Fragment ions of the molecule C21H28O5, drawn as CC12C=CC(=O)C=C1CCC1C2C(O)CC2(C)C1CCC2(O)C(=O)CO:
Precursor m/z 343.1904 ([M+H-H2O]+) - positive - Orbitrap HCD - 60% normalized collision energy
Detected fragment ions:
mz: [91.054, 119.085, 121.065, 147.080, 171.080, 173.096]
intensity: [37, 32, 76, 100, 41, 35]
